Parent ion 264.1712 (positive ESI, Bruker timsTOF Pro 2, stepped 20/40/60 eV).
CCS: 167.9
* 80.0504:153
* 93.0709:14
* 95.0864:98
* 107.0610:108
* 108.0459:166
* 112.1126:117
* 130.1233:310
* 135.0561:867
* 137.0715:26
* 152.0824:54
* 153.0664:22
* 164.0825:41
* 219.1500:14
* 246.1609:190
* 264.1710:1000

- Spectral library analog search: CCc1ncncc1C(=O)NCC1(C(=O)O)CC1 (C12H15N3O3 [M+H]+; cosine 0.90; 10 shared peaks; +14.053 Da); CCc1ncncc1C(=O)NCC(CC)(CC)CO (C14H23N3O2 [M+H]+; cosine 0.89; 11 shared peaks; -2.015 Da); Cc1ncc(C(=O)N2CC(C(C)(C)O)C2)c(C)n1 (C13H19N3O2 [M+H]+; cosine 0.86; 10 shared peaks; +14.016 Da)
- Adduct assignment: [M+H]+
- Top-ranked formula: C14H21N3O2
- What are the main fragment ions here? 246.1609 C14H20N3O+; 135.0561 C7H7N2O+; 130.1233 C7H16NO+
- IHD? 6
- In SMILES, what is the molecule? CCc1ncncc1C(=O)NCC1CCCCC1O
